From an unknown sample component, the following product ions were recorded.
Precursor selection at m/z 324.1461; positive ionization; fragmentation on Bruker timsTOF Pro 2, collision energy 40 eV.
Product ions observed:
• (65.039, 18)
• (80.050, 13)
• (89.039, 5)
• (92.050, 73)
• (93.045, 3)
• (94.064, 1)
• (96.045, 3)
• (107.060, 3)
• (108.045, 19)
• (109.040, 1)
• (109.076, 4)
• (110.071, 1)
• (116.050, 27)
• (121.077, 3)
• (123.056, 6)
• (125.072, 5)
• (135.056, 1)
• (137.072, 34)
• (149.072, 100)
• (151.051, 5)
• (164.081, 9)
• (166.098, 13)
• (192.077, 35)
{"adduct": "[M+H]+", "precursor_ion": "C17H18N5O2+", "formula": "C17H17N5O2", "smiles": "Cn1cnc2c(c1=O)CCN(C(=O)NCc1ccc(C#N)cc1)C2", "name": "N-[(4-cyanophenyl)methyl]-3-methyl-4-oxo-3H,4H,5H,6H,7H,8H-pyrido[3,4-d]pyrimidine-7-carboxamide"}
